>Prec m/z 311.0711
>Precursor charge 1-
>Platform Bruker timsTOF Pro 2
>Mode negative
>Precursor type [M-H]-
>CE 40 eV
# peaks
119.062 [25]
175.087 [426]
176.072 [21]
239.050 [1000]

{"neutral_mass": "312.0780", "formula": "C13H16N2O5S", "fragments": "239.050 C10H11N2O3S-", "groups": "carboxylic acid, lactam, sulfonamide, benzene ring", "smiles": "O=C(O)CCNS(=O)(=O)c1ccc2c(c1)CCCC(=O)N2"}
